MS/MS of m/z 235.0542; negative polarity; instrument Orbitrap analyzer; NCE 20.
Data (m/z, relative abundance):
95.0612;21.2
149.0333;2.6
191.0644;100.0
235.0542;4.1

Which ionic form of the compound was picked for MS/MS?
[M-H]-
So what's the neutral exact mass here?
236.0619
Formula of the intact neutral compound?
C11H12N2O2S
Which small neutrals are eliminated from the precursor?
CO2 (carbon dioxide) to 191.0644
What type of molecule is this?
Thiophenes / Thiophene carboxylic acids and derivatives
Report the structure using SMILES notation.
Cc1cc(C)n(Cc2csc(C(=O)O)c2)n1
